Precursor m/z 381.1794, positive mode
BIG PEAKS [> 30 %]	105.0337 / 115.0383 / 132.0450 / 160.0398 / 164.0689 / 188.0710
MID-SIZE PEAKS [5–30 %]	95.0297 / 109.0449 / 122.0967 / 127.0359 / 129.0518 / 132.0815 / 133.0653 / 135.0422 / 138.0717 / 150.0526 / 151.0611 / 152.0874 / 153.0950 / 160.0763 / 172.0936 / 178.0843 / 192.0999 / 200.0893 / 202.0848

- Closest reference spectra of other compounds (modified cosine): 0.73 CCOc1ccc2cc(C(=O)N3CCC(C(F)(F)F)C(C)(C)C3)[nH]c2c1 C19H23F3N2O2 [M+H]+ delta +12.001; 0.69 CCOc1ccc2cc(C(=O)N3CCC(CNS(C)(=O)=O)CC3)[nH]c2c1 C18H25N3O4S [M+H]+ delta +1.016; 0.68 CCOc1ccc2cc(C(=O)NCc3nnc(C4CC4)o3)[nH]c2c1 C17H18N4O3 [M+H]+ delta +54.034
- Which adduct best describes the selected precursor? [M+H]+
- Formula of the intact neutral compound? C20H23F3N2O2
- Major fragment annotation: 192.0999 C9H13F3N+; 188.0710 C11H10NO2+; 164.0689 C7H9F3N+; 160.0398 C9H6NO2+; 105.0337 C7H5O+
- Annotated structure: CCOc1ccc2cc(C(=O)N3CCC(C(F)(F)F)C4(CCC4)C3)[nH]c2c1
- What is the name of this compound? 6-(6-ethoxy-1H-indole-2-carbonyl)-9-(trifluoromethyl)-6-azaspiro[3.5]nonane
- Instrument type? Bruker timsTOF Pro 2
- CE: 60 eV
- Collision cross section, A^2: 190.1
